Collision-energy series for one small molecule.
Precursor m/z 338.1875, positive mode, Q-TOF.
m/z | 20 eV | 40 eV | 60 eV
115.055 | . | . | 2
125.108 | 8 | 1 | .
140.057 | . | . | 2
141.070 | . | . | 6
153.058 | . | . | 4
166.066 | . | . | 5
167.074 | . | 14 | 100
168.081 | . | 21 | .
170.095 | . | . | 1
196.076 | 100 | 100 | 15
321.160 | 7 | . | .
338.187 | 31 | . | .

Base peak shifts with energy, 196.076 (C13H10NO+) first, then 167.074 (C12H9N+) at the top of the ramp.
{"adduct": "[M+H]+", "fragments": "196.076 C13H10NO+, 168.081 C12H10N+, 167.074 C12H9N+", "formula": "C20H23N3O2", "smiles": "Cc1c(C(=O)NC2CCCC(C(N)=O)C2)cccc1-c1ccccn1", "name": "N-(3-carbamoylcyclohexyl)-2-methyl-3-(pyridin-2-yl)benzamide"}
